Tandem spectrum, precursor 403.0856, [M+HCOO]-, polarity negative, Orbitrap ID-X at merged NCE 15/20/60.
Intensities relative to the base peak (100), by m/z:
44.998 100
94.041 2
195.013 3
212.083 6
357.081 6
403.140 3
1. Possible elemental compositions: C11H19F5O5S (+0.2 ppm), C17H12F2N4O3 (-1.0 ppm), C13H24Cl2N2O3S (-3.0 ppm); 65 CHNOPSFCl formulas within 5 ppm
2. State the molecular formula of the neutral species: C17H12F2N4O3
3. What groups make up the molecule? amide; benzene ring; pyridine; pyrimidine; aryl fluoride
4. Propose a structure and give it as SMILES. CC1COc2c(F)c(F)cc3c(=O)c(C(=O)Nc4ncccn4)cn1c23
